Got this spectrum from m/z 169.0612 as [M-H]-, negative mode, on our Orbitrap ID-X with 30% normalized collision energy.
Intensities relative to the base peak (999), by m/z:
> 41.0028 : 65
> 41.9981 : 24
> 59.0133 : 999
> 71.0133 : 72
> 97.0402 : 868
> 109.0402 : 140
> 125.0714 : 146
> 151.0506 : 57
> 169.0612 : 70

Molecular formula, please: C7H10N2O3. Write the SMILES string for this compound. N1N=C(C)C(CCC(=O)O)C1=O.
